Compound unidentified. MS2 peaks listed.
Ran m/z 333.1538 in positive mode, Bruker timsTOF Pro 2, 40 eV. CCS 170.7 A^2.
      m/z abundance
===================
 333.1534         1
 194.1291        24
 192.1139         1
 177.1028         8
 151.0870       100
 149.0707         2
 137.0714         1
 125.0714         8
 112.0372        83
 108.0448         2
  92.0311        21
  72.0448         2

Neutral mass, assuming [M+H]+: 333.1538 - 1.0073 = 332.1465 Da.
Accurate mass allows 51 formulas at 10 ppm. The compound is C14H19F3N4O2 (+1.5 ppm, 6 rings plus double bonds).
Fragment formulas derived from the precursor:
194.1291 C10H16N3O+, loss of C4H4F3NO
177.1028 C10H13N2O+, loss of C4H7F3N2O
151.0870 C8H11N2O+, loss of C6H9F3N2O
125.0714 C6H9N2O+, loss of C8H11F3N2O
112.0372 C3H5F3N+, loss of C11H15N3O2
92.0311 C3H4F2N+, loss of C11H16FN3O2
Portions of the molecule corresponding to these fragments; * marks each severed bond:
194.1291 *N1CCN(c2cc(OC)ccn2)CC1
177.1028 *CCN(CC*)c1cc(OC)ccn1
125.0714 *CC(=O)N1CCN(*)CC1
112.0372 *CNCC(F)(F)F
Identified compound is 1-[4-(4-methoxypyridin-2-yl)piperazin-1-yl]-2-[(2,2,2-trifluoroethyl)amino]ethan-1-one; C14H19F3N4O2; COc1ccnc(N2CCN(C(=O)CNCC(F)(F)F)CC2)c1
